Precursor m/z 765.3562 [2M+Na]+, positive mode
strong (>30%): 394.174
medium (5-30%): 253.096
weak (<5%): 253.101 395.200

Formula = C20H25N3O4
Fragments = 394.174 C20H25N3NaO4+
Rdbe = 10
Groups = carboxylic acid, amide, benzene ring, pyrazole
Smiles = Cc1cc(C)n(Cc2cccc(C(=O)N(CC(=O)O)C3CCOCC3)c2)n1
Instrument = Bruker timsTOF Pro 2
Collision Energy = 40 eV
Ccs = 258.4
